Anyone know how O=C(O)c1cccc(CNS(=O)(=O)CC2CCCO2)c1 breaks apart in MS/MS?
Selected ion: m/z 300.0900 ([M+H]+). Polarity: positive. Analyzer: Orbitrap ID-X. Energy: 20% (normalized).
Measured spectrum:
300.0897	6
282.0808	6
218.1179	6
198.9568	6
183.0805	5
159.9476	5
135.0438	100
134.0599	4
119.0489	15
79.0209	9
67.0539	13
62.0182	16
